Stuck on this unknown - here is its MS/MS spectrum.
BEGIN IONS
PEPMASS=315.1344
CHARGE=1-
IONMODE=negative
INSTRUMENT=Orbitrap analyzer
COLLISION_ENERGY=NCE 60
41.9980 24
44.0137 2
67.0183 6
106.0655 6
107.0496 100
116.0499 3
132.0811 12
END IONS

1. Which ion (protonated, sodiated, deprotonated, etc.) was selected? [M-H]-
2. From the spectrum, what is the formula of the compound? C17H20N2O4
3. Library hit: N-(3-{[2-(2-methylphenoxy)acetyl]amino}propyl)-2-furamide
4. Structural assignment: Cc1ccccc1OCC(=O)NCCCNC(=O)c1ccco1
